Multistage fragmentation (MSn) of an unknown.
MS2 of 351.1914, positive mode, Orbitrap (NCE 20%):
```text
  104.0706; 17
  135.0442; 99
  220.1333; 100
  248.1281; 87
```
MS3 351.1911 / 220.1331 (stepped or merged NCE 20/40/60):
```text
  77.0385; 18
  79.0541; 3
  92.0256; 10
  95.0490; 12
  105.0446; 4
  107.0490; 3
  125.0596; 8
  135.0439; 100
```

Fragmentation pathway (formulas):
C18H27N2O5+, minus C5H9NO3 gives C13H18NO2+
Adduct	[M+H]+
Formula	C18H26N2O5
Smiles	COC(=O)CCNC(=O)C(CC(C)C)NC(=O)c1ccc(OC)cc1
